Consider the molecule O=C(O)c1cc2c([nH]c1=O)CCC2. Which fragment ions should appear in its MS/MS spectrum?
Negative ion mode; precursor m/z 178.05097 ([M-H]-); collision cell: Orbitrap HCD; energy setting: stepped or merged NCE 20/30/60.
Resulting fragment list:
> 30 %: 134.06066 [C8H8NO-]	178.05054 [C9H8NO3-]	132.04485 [C8H6NO-] | 5–30 %: 104.04999 [C7H6N-] | ≤ 5 %: 131.03700 [C8H5NO-]
